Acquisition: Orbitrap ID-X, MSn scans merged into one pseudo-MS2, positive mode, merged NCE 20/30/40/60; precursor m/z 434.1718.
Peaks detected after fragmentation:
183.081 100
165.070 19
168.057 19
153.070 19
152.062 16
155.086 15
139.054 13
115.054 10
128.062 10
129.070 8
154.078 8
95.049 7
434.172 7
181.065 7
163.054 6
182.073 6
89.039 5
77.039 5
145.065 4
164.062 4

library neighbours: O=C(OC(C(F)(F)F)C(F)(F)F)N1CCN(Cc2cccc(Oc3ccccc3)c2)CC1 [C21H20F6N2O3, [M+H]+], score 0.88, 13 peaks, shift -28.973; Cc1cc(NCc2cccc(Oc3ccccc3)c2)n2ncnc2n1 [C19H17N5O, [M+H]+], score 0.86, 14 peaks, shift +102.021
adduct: [M+H]+
formula: C24H23N3O5
class: Benzene and substituted derivatives / Diphenylethers
smiles: O=C(Oc1ccc([N+](=O)[O-])cc1)N1CCN(Cc2cccc(Oc3ccccc3)c2)CC1
